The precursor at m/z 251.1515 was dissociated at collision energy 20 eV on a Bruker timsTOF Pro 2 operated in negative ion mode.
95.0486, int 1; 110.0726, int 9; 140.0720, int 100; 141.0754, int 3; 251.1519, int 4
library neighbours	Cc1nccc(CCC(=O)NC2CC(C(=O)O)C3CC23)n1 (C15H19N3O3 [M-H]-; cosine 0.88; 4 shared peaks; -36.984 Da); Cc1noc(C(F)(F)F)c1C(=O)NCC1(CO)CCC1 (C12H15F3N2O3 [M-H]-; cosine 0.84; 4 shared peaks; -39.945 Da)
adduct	[M-H]-
candidate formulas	C12H20N4O2 (+0.6 ppm), C9H21FN4O3 (-3.9 ppm), C7H21ClN8 (+4.0 ppm), C10H25N2O3P (-6.0 ppm); 6 CHNOPSFCl formulas within 10 ppm
formula	C12H20N4O2
fragments	140.0720 C7H10NO2-, 110.0726 C5H8N3-
smiles	Cc1nn(C)cc1NC(=O)NC1CCCCC1O
name	3-(1,3-dimethyl-1H-pyrazol-4-yl)-1-[(1S,2S)-2-hydroxycyclohexyl]urea
